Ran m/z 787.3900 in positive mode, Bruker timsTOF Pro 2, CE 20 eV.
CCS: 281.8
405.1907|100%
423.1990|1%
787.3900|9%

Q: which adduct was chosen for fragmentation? [2M+Na]+. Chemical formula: C21H26N4O3. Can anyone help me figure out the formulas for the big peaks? 405.1907 C21H26N4NaO3+.
